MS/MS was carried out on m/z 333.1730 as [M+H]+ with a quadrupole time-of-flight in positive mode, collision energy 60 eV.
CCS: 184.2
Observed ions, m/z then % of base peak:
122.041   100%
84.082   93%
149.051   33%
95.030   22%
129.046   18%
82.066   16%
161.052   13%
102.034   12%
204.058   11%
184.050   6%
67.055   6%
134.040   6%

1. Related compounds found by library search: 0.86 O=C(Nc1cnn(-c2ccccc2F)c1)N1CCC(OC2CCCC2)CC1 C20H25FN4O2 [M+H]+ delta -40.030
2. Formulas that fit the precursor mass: C10H21FN10S (+0.6 ppm), C15H26FN2O3P (-2.4 ppm), C17H21FN4O2 (+2.6 ppm), C12H21F5N4O (+6.5 ppm), C14H27F3O3S (+7.3 ppm); 41 CHNOPSFCl formulas within 10 ppm
3. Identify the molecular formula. C17H21FN4O2
4. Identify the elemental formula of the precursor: C17H22FN4O2+
5. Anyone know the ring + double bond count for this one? 9
6. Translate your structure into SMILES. CCOCC1CCN(C(=O)Nc2cnn(-c3ccccc3F)c2)C1
